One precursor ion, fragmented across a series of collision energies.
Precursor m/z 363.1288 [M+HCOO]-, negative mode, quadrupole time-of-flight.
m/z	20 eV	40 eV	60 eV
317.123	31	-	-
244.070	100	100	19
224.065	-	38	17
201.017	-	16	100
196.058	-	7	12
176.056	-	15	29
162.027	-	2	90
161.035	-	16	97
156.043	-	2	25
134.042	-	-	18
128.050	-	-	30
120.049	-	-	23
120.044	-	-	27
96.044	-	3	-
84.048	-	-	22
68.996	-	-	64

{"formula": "C13H17F3N4O2", "smiles": "CNC(=O)CC1(O)CCCN(c2ccc(C(F)(F)F)nn2)C1"}
